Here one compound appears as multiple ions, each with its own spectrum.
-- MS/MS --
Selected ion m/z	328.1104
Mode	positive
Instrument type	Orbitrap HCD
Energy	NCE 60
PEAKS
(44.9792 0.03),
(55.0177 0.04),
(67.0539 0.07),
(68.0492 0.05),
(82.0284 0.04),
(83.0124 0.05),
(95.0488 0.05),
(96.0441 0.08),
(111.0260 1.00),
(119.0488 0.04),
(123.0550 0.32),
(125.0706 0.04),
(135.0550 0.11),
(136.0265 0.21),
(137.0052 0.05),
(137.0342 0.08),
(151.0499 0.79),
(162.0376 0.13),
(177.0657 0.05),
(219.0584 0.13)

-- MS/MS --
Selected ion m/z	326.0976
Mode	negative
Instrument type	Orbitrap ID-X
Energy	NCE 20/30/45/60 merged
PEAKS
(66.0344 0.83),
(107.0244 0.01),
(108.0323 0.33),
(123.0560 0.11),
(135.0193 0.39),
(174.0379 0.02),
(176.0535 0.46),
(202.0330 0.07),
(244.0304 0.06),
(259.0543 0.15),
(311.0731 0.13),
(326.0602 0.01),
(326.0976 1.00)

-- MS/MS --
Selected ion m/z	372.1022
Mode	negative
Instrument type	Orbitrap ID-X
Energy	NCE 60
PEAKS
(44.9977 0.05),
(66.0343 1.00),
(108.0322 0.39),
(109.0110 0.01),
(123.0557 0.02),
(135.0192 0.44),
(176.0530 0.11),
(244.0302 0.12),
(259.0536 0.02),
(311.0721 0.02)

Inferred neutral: 327.1031 from 328.1104 as [M+H]+; 327.1049 from 326.0976 as [M-H]-; 327.1040 from 372.1022 as [M+HCOO]-
1. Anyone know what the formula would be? C17H17N3O2S
2. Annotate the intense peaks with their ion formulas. from the [M+H]+ precursor, 219.0584 C11H11N2OS+; 151.0499 C7H7N2O2+; 136.0265 C6H4N2O2+; 123.0550 C6H7N2O+; 111.0260 C6H7S+
3. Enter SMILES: COc1ccc(NC(=O)CC(c2ccsc2)n2cccc2)cn1
